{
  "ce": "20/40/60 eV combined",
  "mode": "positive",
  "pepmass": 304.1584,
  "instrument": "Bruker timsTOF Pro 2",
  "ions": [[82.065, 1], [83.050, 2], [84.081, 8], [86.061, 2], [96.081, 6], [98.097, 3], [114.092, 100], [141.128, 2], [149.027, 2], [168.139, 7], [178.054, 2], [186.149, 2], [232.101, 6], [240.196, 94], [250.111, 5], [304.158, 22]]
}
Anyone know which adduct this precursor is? [M+H]+. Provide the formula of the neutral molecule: C14H25NO4S. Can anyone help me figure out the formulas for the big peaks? 250.111 C10H20NO4S+; 232.101 C10H18NO3S+; 114.092 C6H12NO+; 98.097 C6H12N+; 96.081 C6H10N+; 84.081 C5H10N+. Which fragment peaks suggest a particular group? 84.081 = tetrahydropyridinium (piperidine type). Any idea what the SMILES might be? C1CCC(OCC2CC2)CN1S(=O)(=O)CC1CCOC1.
